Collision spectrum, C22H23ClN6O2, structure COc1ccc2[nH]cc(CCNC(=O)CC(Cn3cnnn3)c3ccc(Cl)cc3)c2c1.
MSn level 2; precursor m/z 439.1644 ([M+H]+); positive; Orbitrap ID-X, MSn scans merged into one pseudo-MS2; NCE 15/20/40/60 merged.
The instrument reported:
103.0541 (2) | 125.0150 (2) | 130.0650 (18) | 131.0728 (9) | 142.0650 (2) | 143.0728 (11) | 144.0568 (3) | 144.0806 (3) | 151.0306 (3) | 159.0676 (37) | 173.0835 (4) | 174.0912 (100) | 179.0257 (3) | 196.0522 (7) | 217.0971 (3) | 369.1356 (64) | 439.1637 (3)
